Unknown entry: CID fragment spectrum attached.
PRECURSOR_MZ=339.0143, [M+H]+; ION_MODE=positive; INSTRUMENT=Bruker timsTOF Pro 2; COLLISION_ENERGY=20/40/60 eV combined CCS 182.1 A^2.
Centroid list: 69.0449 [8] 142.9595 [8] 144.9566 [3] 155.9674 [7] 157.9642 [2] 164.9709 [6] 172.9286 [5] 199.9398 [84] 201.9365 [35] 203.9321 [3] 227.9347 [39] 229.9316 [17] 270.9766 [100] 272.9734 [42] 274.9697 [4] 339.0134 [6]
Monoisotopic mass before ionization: 338.0063. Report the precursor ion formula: C13H12ClN4OS2+. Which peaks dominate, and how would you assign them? 270.9766 C10H8ClN2OS2+, 227.9347 C8H3ClNOS2+, 199.9398 C7H3ClNS2+, 164.9709 C7H3NS2+, 69.0449 C3H5N2+. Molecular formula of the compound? C13H11ClN4OS2. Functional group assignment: amide; thiophene; imidazole; thiazole; aryl chloride. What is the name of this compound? 2-(5-chlorothiophen-2-yl)-N-[2-(1H-imidazol-1-yl)ethyl]-1,3-thiazole-5-carboxamide. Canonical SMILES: O=C(NCCn1ccnc1)c1cnc(-c2ccc(Cl)s2)s1.
